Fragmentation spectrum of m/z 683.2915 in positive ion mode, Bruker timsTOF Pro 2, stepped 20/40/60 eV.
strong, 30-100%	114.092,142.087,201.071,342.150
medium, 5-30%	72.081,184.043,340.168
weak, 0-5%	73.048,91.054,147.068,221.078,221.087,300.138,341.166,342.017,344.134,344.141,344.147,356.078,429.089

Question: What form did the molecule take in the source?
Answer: [2M+H]+
Question: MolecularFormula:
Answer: C15H23N3O4S
Question: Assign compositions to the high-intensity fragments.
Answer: 184.043 C8H10NO2S+; 142.087 C7H12NO2+; 114.092 C6H12NO+; 72.081 C4H10N+
Question: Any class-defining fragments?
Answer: 72.081 = valine immonium
Question: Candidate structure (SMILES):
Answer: CNS(=O)(=O)c1cccc(CNC(=O)C(NC(C)=O)C(C)C)c1
